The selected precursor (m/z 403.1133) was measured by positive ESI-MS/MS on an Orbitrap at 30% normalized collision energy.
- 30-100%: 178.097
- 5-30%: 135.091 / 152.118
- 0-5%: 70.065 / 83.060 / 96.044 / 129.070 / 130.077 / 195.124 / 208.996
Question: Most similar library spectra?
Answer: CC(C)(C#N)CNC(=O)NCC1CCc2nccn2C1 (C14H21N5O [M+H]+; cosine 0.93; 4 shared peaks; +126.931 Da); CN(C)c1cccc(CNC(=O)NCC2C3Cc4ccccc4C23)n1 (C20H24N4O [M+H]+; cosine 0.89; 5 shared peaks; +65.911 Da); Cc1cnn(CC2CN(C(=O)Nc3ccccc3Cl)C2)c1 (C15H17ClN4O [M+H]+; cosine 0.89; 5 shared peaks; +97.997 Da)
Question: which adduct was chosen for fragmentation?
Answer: [M+H]+
Question: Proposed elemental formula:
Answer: C19H23BrN4O
Question: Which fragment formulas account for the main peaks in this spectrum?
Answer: 178.097 C9H12N3O+, 152.118 C8H14N3+, 135.091 C8H11N2+, 130.077 C10H10+, 70.065 C4H8N+
Question: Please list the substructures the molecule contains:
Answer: urea, benzene ring, pyrrolidine, pyrazole, aryl bromide
Question: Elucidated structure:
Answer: Cc1cnn(C2CCN(C(=O)NCC3(c4cccc(Br)c4)CC3)C2)c1
